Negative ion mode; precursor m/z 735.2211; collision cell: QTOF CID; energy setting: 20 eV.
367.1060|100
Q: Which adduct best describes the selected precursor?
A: [2M-H]-
Q: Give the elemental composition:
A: C17H21ClN2O5
